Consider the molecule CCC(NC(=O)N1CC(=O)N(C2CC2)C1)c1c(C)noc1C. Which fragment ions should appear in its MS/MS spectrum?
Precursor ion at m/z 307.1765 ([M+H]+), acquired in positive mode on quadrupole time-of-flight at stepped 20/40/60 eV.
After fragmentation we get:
over 30%	138.0918, 127.0872, 70.0655
5 to 30%	307.1769, 210.1239, 181.0983, 153.0666, 98.0602, 96.0812, 94.0651, 81.0574, 80.0497
Collision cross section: 180.0
